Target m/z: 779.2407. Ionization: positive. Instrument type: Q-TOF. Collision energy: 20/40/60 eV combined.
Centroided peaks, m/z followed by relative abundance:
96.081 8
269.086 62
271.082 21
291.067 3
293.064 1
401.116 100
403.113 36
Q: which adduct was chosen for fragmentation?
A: [2M+Na]+
Q: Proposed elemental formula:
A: C18H20ClFN4O2
Q: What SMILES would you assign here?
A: O=C(CN1CCCCC1c1noc(C2CC2)n1)Nc1cc(Cl)ccc1F
